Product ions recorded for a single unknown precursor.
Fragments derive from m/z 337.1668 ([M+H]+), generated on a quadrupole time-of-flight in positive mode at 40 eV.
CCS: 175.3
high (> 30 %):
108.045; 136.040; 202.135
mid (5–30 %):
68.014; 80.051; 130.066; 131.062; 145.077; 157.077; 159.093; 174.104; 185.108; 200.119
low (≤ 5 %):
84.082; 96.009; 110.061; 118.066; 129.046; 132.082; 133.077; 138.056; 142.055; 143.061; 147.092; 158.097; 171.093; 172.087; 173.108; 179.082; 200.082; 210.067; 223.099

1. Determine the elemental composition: C19H20N4O2
2. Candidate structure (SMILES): N#Cc1ccccc1N1CCCN(C(=O)c2conc2C2CC2)CC1
